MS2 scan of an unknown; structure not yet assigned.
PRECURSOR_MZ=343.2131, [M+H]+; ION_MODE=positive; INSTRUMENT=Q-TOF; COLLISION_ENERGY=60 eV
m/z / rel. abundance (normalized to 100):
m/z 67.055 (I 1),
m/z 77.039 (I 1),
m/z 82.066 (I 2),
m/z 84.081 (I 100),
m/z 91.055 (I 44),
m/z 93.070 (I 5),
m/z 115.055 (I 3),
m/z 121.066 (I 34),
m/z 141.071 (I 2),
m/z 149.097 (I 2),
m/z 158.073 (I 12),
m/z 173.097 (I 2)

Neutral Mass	342.2056
Fragments	121.066 C8H9O+, 93.070 C7H9+, 91.055 C7H7+, 84.081 C5H10N+
Formula	C19H26N4O2
Groups	amide, methoxy, benzene ring, piperidine
Smiles	COc1ccccc1CC(C)CC(=O)N1CCCC(n2cncn2)C1
